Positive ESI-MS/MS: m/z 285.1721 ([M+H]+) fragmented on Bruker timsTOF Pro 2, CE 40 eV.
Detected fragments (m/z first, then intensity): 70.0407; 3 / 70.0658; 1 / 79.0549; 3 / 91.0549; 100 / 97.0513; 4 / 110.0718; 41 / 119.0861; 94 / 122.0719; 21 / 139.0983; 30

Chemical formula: C16H20N4O. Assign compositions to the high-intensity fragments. 139.0983 C6H11N4+; 122.0719 C6H8N3+; 119.0861 C9H11+; 110.0718 C5H8N3+; 97.0513 C3H5N4+. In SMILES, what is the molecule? c1ccc(C(C)(C)C(=O)NCc2nncn2C2CC2)cc1.
